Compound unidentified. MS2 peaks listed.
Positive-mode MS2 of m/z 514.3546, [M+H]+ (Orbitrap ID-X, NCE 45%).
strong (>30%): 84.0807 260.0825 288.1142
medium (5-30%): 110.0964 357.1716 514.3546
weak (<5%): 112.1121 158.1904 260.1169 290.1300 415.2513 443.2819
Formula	C32H43N5O
Groups	amide; tertiary amine; nitrile; benzene ring; pyridine; pyrrolidine; imidazole
Smiles	CC(C)CCN(CCC(C)C)C(=O)c1ccc2nc(-c3ccc(C#N)cc3)c(CCCN3CCCC3)n2c1
